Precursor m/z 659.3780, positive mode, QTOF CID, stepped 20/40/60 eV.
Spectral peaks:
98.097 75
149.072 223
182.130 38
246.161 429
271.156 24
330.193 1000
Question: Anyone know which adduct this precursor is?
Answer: [2M+H]+
Question: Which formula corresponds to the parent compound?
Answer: C17H23N5O2
Question: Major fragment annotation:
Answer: 330.193 C17H24N5O2+, 246.161 C14H20N3O+, 149.072 C8H9N2O+
Question: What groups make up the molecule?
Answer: amide; pyrazole
Question: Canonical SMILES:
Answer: C1CCCc2n[nH]c(C(=O)N3CCCCCC3c3noc(C)n3)c21
